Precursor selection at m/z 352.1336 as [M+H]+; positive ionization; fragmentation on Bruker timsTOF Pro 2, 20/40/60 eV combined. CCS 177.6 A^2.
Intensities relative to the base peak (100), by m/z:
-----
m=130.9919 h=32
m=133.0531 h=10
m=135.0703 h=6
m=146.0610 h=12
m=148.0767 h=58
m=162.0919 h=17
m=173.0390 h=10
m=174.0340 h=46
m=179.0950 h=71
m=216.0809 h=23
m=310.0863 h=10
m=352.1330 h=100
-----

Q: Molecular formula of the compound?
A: C16H21N3O4S
Q: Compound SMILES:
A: CC(C)n1cc(S(=O)(=O)N2CCOC(c3cccc(O)c3)C2)cn1
